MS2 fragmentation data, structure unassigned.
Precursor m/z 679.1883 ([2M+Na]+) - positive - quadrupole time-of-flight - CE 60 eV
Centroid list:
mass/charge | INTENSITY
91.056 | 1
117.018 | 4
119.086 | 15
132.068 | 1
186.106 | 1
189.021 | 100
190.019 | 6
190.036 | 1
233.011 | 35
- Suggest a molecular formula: C16H16N4O2S
- Structure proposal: Cc1cccc(C(C)OC(=O)c2sc(-c3nnc[nH]3)nc2C)c1
